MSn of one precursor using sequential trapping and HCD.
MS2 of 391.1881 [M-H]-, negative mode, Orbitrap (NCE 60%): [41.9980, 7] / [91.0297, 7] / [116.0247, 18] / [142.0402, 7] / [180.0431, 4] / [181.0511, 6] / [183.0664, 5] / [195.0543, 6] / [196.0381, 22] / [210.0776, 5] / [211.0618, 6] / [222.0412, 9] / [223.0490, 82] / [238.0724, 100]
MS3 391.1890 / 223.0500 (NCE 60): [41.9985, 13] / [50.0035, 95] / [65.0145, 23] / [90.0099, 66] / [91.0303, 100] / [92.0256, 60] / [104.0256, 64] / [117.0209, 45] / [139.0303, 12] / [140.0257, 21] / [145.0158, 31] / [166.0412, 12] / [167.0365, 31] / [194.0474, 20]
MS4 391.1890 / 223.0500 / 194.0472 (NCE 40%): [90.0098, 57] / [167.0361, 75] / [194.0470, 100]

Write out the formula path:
C21H23N6O2-, minus C10H18NO gives C11H5N5O-, minus CHO gives C10H4N5-
formula: C21H24N6O2
smiles: COC1C2CC3CN(C(=O)Nc4c(-c5cnn(C)c5)nc5ccccn45)C1C3C2
